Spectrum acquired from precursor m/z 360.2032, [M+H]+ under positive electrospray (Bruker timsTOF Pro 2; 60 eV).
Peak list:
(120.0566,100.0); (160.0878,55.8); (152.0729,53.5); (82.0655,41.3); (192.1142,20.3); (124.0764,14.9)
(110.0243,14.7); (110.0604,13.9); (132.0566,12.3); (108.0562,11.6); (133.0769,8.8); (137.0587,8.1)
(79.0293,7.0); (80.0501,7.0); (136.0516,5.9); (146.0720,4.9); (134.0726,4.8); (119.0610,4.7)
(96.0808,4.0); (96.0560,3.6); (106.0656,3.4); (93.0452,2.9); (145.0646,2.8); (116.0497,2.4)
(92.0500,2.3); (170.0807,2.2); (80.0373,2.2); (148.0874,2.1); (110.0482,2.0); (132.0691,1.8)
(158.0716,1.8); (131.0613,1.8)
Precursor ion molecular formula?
C18H26N5O3+
What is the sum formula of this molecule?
C18H25N5O3
Identify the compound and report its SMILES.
COC1CC(CNC(=O)c2nc(C(C)C)oc2C)N(c2ccncn2)C1
